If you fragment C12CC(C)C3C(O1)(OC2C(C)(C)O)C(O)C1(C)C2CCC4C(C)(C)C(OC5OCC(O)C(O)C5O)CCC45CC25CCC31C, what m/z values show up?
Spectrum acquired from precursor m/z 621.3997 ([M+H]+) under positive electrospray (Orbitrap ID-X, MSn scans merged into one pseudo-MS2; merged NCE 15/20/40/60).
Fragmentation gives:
(57.0333, 0.123) [C3H5O+] | (73.0281, 0.155) [C3H5O2+] | (95.0853, 0.147) [C7H11+] | (107.0853, 0.151) [C8H11+] | (159.1166, 0.067) [C12H15+] | (435.3256, 0.422) [C30H43O2+] | (453.3359, 1.000) [C30H45O3+] | (585.3779, 0.158) [C35H53O7+]
